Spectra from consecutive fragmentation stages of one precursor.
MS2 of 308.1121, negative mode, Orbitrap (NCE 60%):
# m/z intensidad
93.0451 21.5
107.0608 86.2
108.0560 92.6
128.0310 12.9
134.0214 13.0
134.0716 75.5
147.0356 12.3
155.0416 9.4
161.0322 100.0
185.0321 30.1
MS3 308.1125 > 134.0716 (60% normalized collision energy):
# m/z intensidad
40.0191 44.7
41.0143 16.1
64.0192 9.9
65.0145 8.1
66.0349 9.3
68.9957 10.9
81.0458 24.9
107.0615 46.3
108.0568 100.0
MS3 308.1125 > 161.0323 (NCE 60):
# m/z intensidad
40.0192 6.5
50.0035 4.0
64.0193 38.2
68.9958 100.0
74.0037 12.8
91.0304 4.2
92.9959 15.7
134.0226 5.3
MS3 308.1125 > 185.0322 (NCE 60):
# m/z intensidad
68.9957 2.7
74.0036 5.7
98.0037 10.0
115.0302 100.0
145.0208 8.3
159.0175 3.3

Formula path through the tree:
C14H13F3N5- -(C7H5F3N2)-> C7H8N3-
C14H13F3N5- -(C8H9N3)-> C6H4F3N2-
C14H13F3N5- -(C6H9N3)-> C8H4F3N2-
{"adduct": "[M-H]-", "formula": "C14H14F3N5", "smiles": "Cc1cc(NC2CN(c3cc(C(F)(F)F)ccn3)C2)ncn1", "name": "6-methyl-N-{1-[4-(trifluoromethyl)pyridin-2-yl]azetidin-3-yl}pyrimidin-4-amine"}
